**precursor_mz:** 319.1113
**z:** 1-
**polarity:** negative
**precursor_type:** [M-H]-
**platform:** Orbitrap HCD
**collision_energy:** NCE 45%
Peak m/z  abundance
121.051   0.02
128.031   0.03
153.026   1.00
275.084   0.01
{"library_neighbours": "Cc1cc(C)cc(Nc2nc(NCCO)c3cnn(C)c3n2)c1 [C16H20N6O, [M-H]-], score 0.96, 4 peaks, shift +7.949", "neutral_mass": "320.1197", "formula": "C14H14F2N6O", "smiles": "c1cc(Nc2nc(NCCO)c3cnn(C)c3n2)cc(F)c1F"}
